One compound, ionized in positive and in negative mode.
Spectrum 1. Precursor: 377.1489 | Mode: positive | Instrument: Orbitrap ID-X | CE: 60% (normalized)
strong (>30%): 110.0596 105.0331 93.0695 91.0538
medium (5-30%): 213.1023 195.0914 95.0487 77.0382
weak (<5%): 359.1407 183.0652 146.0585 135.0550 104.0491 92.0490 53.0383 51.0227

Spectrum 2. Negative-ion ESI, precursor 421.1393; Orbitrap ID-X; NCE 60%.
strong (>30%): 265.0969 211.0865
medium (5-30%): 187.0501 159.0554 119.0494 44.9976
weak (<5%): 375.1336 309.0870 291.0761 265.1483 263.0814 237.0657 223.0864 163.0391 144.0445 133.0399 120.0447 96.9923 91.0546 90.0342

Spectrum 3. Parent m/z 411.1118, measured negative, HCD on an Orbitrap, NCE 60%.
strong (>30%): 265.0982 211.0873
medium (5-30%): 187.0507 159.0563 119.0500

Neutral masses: 376.1416 from 377.1489 as [M+H]+, 376.1411 from 421.1393 as [M+HCOO]-, 376.1424 from 411.1118 as [M+Cl]-.
{"formula": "C22H20N2O4", "fragments": "from the [M+H]+ precursor, 213.1023 C13H13N2O+, 105.0331 C7H5O+, 95.0487 C6H7O+, 93.0695 C7H9+, 91.0538 C7H7+", "smiles": "C12CC3CC1OC(=O)C2C3C(=O)Nc1cccc(NC(=O)c2ccccc2)c1"}
